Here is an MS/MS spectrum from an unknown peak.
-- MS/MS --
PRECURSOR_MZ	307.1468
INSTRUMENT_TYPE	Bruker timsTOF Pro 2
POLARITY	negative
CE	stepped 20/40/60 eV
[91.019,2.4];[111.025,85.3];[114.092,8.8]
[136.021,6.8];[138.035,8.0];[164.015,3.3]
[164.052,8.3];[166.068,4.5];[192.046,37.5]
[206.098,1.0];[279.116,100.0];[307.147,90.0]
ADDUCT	[M-H]-
FORMULA	C16H21FN2O3
SMILES	c1cc(F)cc2c1OCCC2NC(=O)N1CC(C)OCC1C
